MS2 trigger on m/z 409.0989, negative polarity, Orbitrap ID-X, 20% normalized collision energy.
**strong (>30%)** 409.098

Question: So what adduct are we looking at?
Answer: [M-H]-
Question: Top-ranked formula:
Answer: C22H20Cl2N4
